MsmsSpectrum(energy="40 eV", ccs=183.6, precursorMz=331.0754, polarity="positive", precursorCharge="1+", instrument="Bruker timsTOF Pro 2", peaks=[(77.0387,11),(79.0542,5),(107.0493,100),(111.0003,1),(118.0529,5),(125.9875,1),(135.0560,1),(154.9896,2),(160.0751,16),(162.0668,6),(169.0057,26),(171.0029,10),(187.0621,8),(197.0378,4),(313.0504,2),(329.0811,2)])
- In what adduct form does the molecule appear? [M+H]+
- Mass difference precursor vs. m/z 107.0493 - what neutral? C9H8N2O3S
- What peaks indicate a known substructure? 77.0387 = phenyl
- Which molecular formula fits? C16H14N2O4S
- What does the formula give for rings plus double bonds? 11
- Can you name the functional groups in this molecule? phenol; benzene ring
- Structure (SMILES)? CS(=O)(=O)c1ccc(-c2noc(Cc3cccc(O)c3)n2)cc1
- Name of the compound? 3-{[3-(4-methanesulfonylphenyl)-1,2,4-oxadiazol-5-yl]methyl}phenol
